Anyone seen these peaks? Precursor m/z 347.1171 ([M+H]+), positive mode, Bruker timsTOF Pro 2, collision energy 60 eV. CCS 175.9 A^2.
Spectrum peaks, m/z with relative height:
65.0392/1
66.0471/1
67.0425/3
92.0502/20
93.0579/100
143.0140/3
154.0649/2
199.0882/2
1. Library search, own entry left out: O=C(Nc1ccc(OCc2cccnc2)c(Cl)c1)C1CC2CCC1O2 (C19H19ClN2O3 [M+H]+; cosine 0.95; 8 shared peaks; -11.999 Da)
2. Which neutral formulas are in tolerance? C24H14N2O (-2.3 ppm), C18H19ClN2O3 (+4.1 ppm), C14H17F3N4OS (+6.7 ppm); 89 CHNOPSFCl formulas within 10 ppm
3. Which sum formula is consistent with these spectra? C18H19ClN2O3
4. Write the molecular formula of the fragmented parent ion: C18H20ClN2O3+
5. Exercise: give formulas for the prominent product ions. 93.0579 C6H7N+, 92.0502 C6H6N+, 67.0425 C4H5N+
6. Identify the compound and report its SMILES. O=C(Nc1ccc(OCc2cccnc2)c(Cl)c1)C1CCCOC1
